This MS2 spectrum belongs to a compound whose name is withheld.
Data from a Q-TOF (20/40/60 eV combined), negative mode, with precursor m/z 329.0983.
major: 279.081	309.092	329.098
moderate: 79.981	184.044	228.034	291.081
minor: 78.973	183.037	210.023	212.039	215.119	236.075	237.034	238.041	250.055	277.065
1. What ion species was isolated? [M-H]-
2. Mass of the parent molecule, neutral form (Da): 330.1050
3. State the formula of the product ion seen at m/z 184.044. C8H10NO2S-
4. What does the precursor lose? FH (hydrogen fluoride) to 309.092
5. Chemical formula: C14H19FN2O4S
6. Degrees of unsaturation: 6
7. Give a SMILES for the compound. Cc1cc(S(N)(=O)=O)cc(C(=O)N2CC(F)CC2CO)c1C
